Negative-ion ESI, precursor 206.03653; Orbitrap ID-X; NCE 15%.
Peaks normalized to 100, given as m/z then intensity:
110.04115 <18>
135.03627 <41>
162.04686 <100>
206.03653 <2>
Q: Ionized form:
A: [M-H]-
Q: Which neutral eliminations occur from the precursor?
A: CO2 (carbon dioxide) to 162.04686
Q: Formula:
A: C9H6FN3O2
Q: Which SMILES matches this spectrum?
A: O=C(O)c1cnn(-c2ccc(F)cc2)n1
Q: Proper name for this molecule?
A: 2-(4-fluorophenyl)-2H-1,2,3-triazole-4-carboxylic acid
